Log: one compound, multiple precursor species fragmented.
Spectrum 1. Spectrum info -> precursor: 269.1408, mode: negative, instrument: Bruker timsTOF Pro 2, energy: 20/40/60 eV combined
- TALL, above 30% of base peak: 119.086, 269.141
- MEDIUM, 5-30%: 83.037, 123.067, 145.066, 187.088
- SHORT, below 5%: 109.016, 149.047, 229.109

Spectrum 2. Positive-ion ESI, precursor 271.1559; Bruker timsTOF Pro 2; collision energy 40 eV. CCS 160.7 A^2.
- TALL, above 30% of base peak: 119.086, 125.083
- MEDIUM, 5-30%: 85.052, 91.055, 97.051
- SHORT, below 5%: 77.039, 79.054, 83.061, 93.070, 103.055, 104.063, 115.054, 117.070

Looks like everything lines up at 270.1481 from 269.1408 as [M-H]-, 270.1486 from 271.1559 as [M+H]+ neutral.
Q: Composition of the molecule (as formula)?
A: C15H18N4O
Q: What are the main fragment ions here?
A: from the [M+H]+ precursor, 125.083 C5H9N4+; 119.086 C9H11+; 97.051 C3H5N4+; 91.055 C7H7+; 85.052 C2H5N4+
Q: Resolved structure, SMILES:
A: Cc1ccc(C)c(CC(=O)Nc2nncn2C2CC2)c1
